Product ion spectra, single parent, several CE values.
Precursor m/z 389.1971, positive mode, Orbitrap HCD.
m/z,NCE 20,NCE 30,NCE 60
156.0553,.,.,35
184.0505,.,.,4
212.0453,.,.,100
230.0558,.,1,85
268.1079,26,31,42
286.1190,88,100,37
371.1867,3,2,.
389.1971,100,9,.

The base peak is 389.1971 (C23H25N4O2+) when the collision energy is low and 212.0453 (C11H6N3O2+) when it is high.
Q: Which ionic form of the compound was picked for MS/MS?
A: [M+H]+
Q: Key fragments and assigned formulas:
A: 268.1079 C15H14N3O2+, 212.0453 C11H6N3O2+, 156.0553 C9H6N3+
Q: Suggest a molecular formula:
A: C23H24N4O2
Q: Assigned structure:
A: CCN(C(=O)c1cc2c(=O)n(CC(C)C)c3ccccc3n2n1)c1ccccc1
Q: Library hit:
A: N-ETHYL-5-(2-METHYLPROPYL)-4-OXO-N-PHENYL-4H,5H-PYRAZOLO[1,5-A]QUINOXALINE-2-CARBOXAMIDE
